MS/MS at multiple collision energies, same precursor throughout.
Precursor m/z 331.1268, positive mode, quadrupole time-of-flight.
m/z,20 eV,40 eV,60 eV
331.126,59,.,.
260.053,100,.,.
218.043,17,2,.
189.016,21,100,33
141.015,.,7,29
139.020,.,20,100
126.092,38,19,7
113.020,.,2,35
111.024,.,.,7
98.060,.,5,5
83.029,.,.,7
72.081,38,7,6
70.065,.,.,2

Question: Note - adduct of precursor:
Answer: [M+H]+
Question: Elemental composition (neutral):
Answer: C15H17F3N2O3
Question: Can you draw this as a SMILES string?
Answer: O=C(NCCC(=O)N1CCCC1)c1ccc(F)cc1OC(F)F
Question: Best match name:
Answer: 2-(difluoromethoxy)-4-fluoro-N-[3-oxo-3-(pyrrolidin-1-yl)propyl]benzamide
